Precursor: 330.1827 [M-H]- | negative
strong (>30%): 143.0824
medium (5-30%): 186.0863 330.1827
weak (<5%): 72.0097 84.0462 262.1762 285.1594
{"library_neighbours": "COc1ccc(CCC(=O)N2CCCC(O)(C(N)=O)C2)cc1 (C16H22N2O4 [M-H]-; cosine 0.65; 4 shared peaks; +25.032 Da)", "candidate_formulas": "C9H27FN7O3P (+0.8 ppm), C18H25N3O3 (+1.2 ppm), C15H26FN3O4 (-2.3 ppm), C12H27F2N3O5 (-5.7 ppm), C15H29N3O3S (-9.0 ppm); 24 CHNOPSFCl formulas within 10 ppm", "formula": "C18H25N3O3", "groups": "amide; urea; benzene ring", "smiles": "NC(=O)C1CCC(CNC(=O)NC2CCCC2c2ccccc2)O1", "instrument": "Bruker timsTOF Pro 2", "collision_energy": "20/40 eV combined", "ccs": "179.4"}
